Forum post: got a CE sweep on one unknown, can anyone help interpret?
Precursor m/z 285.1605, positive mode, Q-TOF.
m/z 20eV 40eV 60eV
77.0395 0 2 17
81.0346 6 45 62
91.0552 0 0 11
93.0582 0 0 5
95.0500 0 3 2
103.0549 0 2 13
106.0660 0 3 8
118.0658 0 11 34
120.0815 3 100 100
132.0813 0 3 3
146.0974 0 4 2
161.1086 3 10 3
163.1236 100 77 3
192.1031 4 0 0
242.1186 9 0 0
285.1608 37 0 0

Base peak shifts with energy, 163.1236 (C10H15N2+) first, then 120.0815 (C8H10N+) at the top of the ramp.
ADDUCT	[M+H]+
FORMULA	C17H20N2O2
SMILES	O=C(CCc1ccco1)N1CCN(c2ccccc2)CC1
